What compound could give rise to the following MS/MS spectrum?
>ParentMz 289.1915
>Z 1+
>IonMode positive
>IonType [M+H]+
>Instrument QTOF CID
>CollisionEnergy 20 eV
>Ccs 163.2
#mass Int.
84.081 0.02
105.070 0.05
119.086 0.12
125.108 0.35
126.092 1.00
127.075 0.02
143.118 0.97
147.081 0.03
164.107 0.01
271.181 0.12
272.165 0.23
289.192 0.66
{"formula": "C17H24N2O2", "groups": "amide; lactam; benzene ring", "smiles": "Cc1ccccc1CCC(=O)NC1CCC(=O)NC1(C)C"}
